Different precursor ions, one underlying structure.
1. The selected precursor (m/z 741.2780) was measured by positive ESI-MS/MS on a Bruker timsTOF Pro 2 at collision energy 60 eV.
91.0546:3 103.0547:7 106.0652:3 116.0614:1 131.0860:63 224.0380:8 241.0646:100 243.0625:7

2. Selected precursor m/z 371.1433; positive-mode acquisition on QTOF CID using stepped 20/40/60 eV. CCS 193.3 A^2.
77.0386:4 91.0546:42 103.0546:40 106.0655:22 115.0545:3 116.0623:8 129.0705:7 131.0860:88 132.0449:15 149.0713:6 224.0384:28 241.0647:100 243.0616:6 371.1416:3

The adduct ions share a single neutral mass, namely 370.1354 from 741.2780 as [2M+H]+; 370.1360 from 371.1433 as [M+H]+.
formula: C20H22N2O3S
fragments: from the [M+H]+ precursor, 224.0384 C10H10NO3S+, 131.0860 C10H11+, 106.0655 C7H8N+, 103.0546 C8H7+, 91.0546 C7H7+
name: 4-(1,1-dioxo-1lambda6,2-thiazolidin-2-yl)-N-(1-phenylcyclobutyl)benzamide
smiles: c1ccc(C2(NC(=O)c3ccc(N4CCCS4(=O)=O)cc3)CCC2)cc1
